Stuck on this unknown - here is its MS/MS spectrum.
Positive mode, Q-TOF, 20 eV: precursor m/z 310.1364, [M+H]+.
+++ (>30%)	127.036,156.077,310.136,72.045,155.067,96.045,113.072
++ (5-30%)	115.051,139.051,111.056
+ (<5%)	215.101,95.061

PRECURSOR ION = C15H18F2N3O2+
FORMULA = C15H17F2N3O2
RDBE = 8
GROUPS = urea, benzene ring, aryl fluoride
SMILES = CCC(NC(=O)NCc1cc(C)no1)c1cc(F)ccc1F
